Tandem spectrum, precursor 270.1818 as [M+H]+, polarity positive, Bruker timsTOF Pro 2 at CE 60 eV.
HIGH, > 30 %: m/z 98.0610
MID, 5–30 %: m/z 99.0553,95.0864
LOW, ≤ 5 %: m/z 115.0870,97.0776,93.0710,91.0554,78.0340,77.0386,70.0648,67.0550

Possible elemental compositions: C13H23N3O3 (+2.2 ppm), C7H24N7O2P (+6.0 ppm), C13H23F4N (-7.9 ppm); 8 CHNOPSFCl formulas within 10 ppm
Q: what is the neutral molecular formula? C13H23N3O3
Key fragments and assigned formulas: 99.0553 C4H7N2O+; 98.0610 C5H8NO+; 95.0864 C7H11+; 93.0710 C7H9+; 77.0386 C6H5+; 70.0648 C4H8N+
Substructure-indicative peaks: 70.0648 = pyrrolinium (proline/pyrrolidine immonium)
Hydrogen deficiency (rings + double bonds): 4
Write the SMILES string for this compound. CN1CC(NC(=O)NCC2CCC(C)(C)O2)CC1=O
